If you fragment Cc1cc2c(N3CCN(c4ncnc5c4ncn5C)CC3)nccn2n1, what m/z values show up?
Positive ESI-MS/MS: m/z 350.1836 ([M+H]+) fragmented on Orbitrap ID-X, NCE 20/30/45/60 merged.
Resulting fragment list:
Dominant [30-100%] at m/z 175.0977 [C9H11N4+] / 176.0929 [C8H10N5+] / 350.1831 [C17H20N9+].
Intermediate [5-30%] at m/z 134.0710 [C7H8N3+] / 149.0820 [C7H9N4+] / 201.1133 [C11H13N4+] / 202.1087 [C10H12N5+].
Minor [0-5%] at m/z 44.0493 [C2H6N+] / 107.0601 / 120.0554 [C6H6N3+] / 132.0555 [C7H6N3+] / 133.0507 [C6H5N4+] / 133.0633 [C7H7N3+] / 135.0663 [C6H7N4+] / 147.0663 [C7H7N4+] / 148.0867.
